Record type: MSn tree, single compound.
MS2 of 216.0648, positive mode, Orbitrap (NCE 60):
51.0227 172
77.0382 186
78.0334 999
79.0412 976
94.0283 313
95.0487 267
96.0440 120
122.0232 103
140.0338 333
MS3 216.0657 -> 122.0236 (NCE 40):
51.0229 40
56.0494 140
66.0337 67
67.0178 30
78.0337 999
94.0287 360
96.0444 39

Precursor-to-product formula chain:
C12H10NO3+ -(C6H6O)-> C6H4NO2+
What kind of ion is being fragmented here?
[M+H]+
Chemical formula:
C12H9NO3
Suggested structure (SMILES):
O=C(O)c1ccncc1Oc1ccccc1
